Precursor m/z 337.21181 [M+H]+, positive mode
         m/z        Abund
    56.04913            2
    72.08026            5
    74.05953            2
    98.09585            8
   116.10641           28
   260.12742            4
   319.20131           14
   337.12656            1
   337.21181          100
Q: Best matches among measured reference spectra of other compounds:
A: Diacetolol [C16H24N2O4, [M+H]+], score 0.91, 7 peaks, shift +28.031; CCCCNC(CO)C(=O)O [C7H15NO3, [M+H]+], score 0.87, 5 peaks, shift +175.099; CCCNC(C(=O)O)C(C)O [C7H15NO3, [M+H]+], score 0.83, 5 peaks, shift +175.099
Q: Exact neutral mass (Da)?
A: 336.2049
Q: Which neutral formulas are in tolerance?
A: C16H30F2N2OS (-0.5 ppm), C18H28N2O4 (-1.1 ppm), C13H29ClN6O2 (+1.4 ppm), C18H34ClFS (-2.5 ppm); 12 CHNOPSFCl formulas within 5 ppm
Q: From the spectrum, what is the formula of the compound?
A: C18H28N2O4
Q: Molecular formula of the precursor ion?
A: C18H29N2O4+
Q: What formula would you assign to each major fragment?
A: 319.20131 C18H27N2O3+, 260.12742 C15H18NO3+, 116.10641 C6H14NO+, 98.09585 C6H12N+, 72.08026 C4H10N+
Q: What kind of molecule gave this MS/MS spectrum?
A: Organooxygen compounds / Carbonyl compounds
Q: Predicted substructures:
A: amide; ketone; alcohol; secondary amine; benzene ring
Q: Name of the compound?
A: acebutolol
Q: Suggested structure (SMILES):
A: C(=O)(CCC)Nc1ccc(OCC(O)CNC(C)C)c(C(C)=O)c1
Q: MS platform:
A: Orbitrap ID-X
Q: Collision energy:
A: NCE 20
